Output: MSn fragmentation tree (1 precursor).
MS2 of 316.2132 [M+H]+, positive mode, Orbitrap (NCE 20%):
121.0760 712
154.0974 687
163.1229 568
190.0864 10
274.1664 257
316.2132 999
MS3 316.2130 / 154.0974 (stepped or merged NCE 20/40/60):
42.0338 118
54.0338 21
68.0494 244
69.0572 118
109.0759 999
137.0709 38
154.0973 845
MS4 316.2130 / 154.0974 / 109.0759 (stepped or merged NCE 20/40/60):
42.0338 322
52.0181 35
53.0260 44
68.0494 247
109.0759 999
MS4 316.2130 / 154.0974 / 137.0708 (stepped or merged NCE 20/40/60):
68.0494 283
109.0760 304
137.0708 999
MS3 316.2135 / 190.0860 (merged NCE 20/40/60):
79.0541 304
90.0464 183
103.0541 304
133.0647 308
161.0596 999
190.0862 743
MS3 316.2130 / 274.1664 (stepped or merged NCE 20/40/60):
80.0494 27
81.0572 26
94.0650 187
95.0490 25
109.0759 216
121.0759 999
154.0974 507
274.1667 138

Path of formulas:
C17H26N5O+, minus C10H14N2 gives C7H12N3O+, minus CH3NO gives C6H9N2+
C17H26N5O+, minus C10H14N2 gives C7H12N3O+, minus H3N gives C7H9N2O+
C17H26N5O+, minus C3H6 gives C14H20N5O+
- Formula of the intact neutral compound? C17H25N5O
- Predicted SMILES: C(=O)(Cc1c(C)n[nH]c1C)NC1CCCc2cnn(C(C)C)c21
